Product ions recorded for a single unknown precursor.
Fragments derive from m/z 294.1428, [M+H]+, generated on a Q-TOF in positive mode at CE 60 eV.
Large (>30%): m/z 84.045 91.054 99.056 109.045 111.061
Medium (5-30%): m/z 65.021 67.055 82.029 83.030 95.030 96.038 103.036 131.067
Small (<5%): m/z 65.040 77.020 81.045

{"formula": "C12H18F3N3O2", "groups": "amide; urea; trifluoromethyl", "smiles": "NC(=O)NC1(C(=O)NC2CCC(C(F)(F)F)CC2)CC1"}
